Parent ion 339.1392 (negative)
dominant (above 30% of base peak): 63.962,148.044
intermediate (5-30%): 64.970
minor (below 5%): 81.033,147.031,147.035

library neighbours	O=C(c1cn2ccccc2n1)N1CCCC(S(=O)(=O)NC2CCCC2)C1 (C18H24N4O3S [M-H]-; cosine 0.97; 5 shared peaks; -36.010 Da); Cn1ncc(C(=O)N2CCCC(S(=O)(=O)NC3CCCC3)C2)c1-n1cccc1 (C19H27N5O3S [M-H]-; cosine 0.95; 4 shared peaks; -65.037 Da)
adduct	[M-H]-
formula	C16H24N2O4S
rdbe	6
smiles	Cc1ccc(C(=O)N2CCCC(S(=O)(=O)NC3CCCC3)C2)o1
instrument	Bruker timsTOF Pro 2
collision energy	40 eV
ccs	181.9
